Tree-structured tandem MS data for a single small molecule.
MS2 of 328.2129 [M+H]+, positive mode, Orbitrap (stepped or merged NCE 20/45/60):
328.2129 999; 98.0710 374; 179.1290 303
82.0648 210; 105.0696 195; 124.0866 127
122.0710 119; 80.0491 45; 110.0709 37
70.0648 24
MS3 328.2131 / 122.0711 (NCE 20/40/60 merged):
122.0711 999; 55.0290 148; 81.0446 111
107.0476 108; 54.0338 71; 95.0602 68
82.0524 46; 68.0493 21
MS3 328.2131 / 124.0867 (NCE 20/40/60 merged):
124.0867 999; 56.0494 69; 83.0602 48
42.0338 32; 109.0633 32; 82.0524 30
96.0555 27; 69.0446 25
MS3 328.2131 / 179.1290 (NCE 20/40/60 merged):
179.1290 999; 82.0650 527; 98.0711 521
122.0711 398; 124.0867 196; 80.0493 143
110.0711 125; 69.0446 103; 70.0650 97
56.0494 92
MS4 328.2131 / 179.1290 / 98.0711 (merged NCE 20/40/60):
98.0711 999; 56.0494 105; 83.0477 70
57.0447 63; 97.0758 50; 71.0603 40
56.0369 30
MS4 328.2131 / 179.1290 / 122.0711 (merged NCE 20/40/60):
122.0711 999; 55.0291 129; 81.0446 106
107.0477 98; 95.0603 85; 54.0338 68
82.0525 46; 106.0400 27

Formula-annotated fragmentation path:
C18H26N5O+, minus C12H18N2O gives C6H8N3+
C18H26N5O+, minus C12H16N2O gives C6H10N3+
C18H26N5O+, minus C9H11NO gives C9H15N4+, minus C5H7N gives C4H8N3+
C18H26N5O+, minus C9H11NO gives C9H15N4+, minus C3H7N gives C6H8N3+
- Neutral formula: C18H25N5O
- Molecular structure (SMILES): Cn1ccnc1N1CCN(CC(=O)NCc2ccc(C)cc2)CC1
